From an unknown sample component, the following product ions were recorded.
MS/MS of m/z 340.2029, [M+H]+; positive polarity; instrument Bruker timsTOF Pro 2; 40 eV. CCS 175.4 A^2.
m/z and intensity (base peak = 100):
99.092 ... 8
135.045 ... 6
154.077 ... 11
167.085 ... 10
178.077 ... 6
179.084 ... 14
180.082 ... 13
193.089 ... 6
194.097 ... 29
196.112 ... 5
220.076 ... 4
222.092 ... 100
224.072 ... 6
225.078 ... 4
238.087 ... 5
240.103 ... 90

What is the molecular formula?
C20H25N3O2
Predicted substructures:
carboxylic acid; tertiary amine; aniline nitrogen; benzene ring; piperazine
Resolved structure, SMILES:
CN1CCN(Cc2cccc(NCc3cccc(C(=O)O)c3)c2)CC1
